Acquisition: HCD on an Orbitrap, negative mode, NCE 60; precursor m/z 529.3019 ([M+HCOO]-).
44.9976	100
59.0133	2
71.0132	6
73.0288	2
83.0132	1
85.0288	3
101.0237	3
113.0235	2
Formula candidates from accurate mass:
C26H44O8 (+0.2 ppm), C21H49N4O2PS2 (+0.5 ppm), C25H42F2N4OS (-2.2 ppm), C18H42FN8O4P (-2.8 ppm), C19H41FN6O7 (+3.3 ppm); 48 CHNOPSFCl formulas within 5 ppm
Formula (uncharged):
C26H44O8
Annotated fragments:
71.0132 C3H3O2-; 44.9976 CHO2-
Which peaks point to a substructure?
59.0133 = acetate or sugar cross-ring ion
What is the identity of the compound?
Darutoside
Translate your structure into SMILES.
CC1(C(O)CO)C=C2CCC3C(C)(C)C(OC4OC(CO)C(O)C(O)C4O)CCC3(C)C2CC1
